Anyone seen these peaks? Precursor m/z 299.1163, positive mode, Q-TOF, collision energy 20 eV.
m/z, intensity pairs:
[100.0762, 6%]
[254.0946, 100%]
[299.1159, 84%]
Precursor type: [M+H]+
What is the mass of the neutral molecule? 298.1084
Assign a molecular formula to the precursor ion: C14H20ClN2O3+
Fragment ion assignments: 254.0946 C13H17ClNO2+, 100.0762 C5H10NO+
Which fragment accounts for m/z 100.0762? C5H10NO+
Which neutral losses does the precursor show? CH3NO (formamide (or NH3 + CO)) to 254.0946
Which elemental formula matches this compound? C14H19ClN2O3
Hydrogen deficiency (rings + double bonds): 6
Elucidated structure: NC(=O)C1CC(O)CN1CCCOc1ccc(Cl)cc1
